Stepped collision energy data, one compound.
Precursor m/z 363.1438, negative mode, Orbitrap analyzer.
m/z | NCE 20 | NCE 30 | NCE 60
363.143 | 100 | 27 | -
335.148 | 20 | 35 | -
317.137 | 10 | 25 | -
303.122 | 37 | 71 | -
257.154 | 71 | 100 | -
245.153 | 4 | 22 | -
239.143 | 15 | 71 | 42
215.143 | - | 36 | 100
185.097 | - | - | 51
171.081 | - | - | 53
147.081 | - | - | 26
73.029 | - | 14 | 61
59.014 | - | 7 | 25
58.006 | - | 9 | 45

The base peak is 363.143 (C19H23O7-) when the collision energy is low and 215.143 (C15H19O-) when it is high.
Adduct	[M-H]-
Formula	C19H24O7
Smiles	OC1C(O)C(O)C2(C)C(=O)OC13C1CCC4CC1(CC4=C)C(C(=O)O)C23
Name	Gibberellin A79
